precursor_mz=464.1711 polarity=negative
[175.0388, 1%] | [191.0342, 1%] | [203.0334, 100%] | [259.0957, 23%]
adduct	[M-H]-
formula	C26H27NO7
class	Carboxylic acids and derivatives
smiles	Cc1cc(=O)oc2c3c(cc(OCC(=O)NC(Cc4ccccc4)C(=O)O)c12)OC(C)(C)CC3
instrument	Orbitrap ID-X
collision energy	60% (normalized)
